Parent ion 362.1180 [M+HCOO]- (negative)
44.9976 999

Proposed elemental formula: C16H19N3O2S. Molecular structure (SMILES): Cc1ncsc1-c1ccc(CNC(=O)C2CC(O)CN2)cc1. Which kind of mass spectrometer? Orbitrap ID-X. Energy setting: NCE 60%.
